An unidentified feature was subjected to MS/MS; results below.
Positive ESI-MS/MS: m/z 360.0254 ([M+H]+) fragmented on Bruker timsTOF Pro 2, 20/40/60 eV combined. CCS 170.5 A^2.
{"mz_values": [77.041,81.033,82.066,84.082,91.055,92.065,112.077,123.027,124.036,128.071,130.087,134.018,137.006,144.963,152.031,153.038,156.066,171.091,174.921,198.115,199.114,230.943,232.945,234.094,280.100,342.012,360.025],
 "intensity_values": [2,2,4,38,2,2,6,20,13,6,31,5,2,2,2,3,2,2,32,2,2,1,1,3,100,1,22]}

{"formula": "C14H18BrNO3S", "smiles": "c1cc(CCCC(=O)N2CCC(C)(C(=O)O)C2)sc1Br"}
